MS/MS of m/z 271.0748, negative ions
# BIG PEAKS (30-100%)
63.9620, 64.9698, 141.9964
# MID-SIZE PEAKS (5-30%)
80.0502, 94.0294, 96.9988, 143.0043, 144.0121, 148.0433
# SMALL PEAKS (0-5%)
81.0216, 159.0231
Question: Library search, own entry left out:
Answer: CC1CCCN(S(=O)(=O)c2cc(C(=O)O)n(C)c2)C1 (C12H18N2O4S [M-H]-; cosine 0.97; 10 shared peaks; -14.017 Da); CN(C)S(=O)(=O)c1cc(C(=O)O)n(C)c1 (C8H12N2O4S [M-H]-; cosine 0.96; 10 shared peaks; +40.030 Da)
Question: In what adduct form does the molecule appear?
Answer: [M-H]-
Question: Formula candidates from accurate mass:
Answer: C12H17FN2S2 (+1.3 ppm), C11H16N2O4S (-3.7 ppm), C11H13FN2O5 (+4.5 ppm); 19 CHNOPSFCl formulas within 5 ppm
Question: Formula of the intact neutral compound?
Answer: C11H16N2O4S
Question: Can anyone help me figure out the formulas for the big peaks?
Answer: 148.0433 C5H10NO2S-; 144.0121 C5H6NO2S-; 143.0043 C5H5NO2S-; 141.9964 C5H4NO2S-; 94.0294 C5H4NO-; 80.0502 C5H6N-; 64.9698 HO2S-; 63.9620 O2S-
Question: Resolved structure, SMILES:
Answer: O=C(O)c1cc(S(=O)(=O)N2CCCCC2)cn1C
Question: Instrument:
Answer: Orbitrap ID-X
Question: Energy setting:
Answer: NCE 60%
